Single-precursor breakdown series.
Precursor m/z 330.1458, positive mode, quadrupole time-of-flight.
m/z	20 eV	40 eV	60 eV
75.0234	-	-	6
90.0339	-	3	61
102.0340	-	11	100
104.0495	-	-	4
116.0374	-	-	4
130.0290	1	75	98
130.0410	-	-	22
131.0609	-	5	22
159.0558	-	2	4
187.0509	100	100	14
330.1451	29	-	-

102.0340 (C7H4N+) becomes the base peak at high energy, while 187.0509 (C10H7N2O2+) holds that role at low energy.
adduct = [M+H]+
fragments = 187.0509 C10H7N2O2+, 131.0609 C8H7N2+, 130.0290 C8H4NO+, 102.0340 C7H4N+, 90.0339 C6H4N+
formula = C17H19N3O4
smiles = Cc1noc(-c2ccccc2C(=O)NCC2OC(=O)CC2(C)C)n1
